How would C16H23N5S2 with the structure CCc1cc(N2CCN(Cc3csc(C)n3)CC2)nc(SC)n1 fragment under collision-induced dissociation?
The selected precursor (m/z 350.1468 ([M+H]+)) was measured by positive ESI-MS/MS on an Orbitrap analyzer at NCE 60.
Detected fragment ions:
moz=112.0214 int=100 ion=C5H6NS+, moz=70.9948 int=56, moz=196.0905 int=55 ion=C9H14N3S+, moz=130.0321 int=18, moz=222.1064 int=14 ion=C11H16N3S+
moz=150.1026 int=12 ion=C8H12N3+, moz=44.9793 int=6 ion=CHS+, moz=176.1184 int=5 ion=C10H14N3+
